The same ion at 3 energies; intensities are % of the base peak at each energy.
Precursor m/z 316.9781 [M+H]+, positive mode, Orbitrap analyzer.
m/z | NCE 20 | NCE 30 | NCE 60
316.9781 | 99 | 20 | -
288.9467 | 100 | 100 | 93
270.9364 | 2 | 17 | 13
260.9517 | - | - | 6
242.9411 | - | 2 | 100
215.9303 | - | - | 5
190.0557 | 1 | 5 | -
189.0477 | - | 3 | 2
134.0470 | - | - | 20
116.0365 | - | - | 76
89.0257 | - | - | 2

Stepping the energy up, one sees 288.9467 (C8H6IN2O2+) lose its lead to 242.9411 (C7H4IN2+).
- Assign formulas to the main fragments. 288.9467 C8H6IN2O2+; 270.9364 C8H4IN2O+; 242.9411 C7H4IN2+; 134.0470 C7H6N2O+; 116.0365 C7H4N2+
- Formula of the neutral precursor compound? C10H9IN2O2
- Identity: ethyl 3-iodoimidazo[1,2-a]pyridine-8-carboxylate
- Structural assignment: O=C(OCC)c1cccn2c(I)cnc12
